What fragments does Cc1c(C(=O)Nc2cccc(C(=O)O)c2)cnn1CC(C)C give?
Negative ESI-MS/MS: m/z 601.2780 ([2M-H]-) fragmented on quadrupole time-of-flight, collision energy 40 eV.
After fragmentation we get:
mz 92.0507 intensity 2 (C6H6N-), mz 137.1085 intensity 9 (C8H13N2-), mz 200.0834 intensity 19 (C11H10N3O-), mz 214.0978 intensity 4 (C12H12N3O-), mz 256.1456 intensity 14 (C15H18N3O-), mz 300.1355 intensity 100 (C16H18N3O3-).
Collision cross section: 266.8
